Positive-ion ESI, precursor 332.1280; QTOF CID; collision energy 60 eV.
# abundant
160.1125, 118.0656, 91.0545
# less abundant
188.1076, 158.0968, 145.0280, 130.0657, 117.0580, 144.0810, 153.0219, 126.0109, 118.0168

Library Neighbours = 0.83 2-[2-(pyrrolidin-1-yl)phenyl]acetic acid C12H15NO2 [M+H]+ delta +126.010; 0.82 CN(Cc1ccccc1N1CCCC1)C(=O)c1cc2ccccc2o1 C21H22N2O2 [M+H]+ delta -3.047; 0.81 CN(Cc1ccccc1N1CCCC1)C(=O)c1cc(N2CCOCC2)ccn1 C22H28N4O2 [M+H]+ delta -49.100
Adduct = [M+H]+
Formula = C16H18ClN5O
Precursor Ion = C16H19ClN5O+
Groups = lactam, benzene ring, pyrimidine, aryl chloride
Smiles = c1(C)ccccc1N1CCCC(Nc2ncnc(N)c2Cl)C1=O
